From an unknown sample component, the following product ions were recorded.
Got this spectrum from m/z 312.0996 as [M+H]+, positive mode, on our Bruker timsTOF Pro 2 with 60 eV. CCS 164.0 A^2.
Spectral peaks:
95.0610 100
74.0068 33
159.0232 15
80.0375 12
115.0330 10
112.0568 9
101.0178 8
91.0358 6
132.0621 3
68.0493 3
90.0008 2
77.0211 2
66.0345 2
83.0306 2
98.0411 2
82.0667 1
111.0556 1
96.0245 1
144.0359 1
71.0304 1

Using [M+H]+, the arithmetic 312.0996 - 1.0073 gives 311.0923 Da for M.
Elemental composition C11H16F3N3O2S (+2.5 ppm, RDBE 4), picked from 48 formulas within 10 ppm.
Which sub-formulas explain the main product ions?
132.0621 C6H8F2N+, loss of C5H9FN2O2S
115.0330 C4H7N2S+, loss of C7H10F3NO2
91.0358 C4H5F2+, loss of C7H12FN3O2S
Identified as Cc1nc(S(=O)(=O)N2CC(C)(CC(F)(F)F)C2)cn1C (molecular formula C11H16F3N3O2S).
